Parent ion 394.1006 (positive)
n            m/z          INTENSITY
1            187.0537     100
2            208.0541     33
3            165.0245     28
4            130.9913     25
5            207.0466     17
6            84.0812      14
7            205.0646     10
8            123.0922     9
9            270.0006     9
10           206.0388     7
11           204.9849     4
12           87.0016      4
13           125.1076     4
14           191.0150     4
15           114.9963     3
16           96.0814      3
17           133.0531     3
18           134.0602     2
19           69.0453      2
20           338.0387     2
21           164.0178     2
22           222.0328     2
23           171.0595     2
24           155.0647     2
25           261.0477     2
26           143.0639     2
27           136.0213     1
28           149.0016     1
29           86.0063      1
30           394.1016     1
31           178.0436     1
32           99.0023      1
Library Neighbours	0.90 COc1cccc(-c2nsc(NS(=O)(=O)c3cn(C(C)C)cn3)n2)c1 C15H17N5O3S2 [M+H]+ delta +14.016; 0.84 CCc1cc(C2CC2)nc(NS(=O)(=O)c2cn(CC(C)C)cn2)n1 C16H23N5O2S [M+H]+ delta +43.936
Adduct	[M+H]+
Formula	C16H19N5O3S2
Fragments	208.0541 C9H10N3OS+; 187.0537 C7H11N2O2S+; 130.9913 C3H3N2O2S+
Rdbe	10
Groups	methoxy; sulfonamide; benzene ring; imidazole
Smiles	COc1cccc(-c2nsc(NS(=O)(=O)c3cn(CC(C)C)cn3)n2)c1
Name	N-[3-(3-methoxyphenyl)-1,2,4-thiadiazol-5-yl]-1-(2-methylpropyl)-1H-imidazole-4-sulfonamide
Instrument	Bruker timsTOF Pro 2
Collision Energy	40 eV
Ccs	200.0
